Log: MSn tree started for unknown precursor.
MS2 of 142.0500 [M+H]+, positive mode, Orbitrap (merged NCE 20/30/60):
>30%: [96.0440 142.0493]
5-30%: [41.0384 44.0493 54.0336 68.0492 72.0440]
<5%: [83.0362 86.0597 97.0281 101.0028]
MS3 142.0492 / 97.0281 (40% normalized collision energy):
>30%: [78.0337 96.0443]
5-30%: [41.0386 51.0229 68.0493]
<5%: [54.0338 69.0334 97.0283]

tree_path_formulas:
C6H8NO3+, minus CH3NO gives C5H5O2+
1. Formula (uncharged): C6H7NO3
2. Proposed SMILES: O=C(O)CCc1cnco1
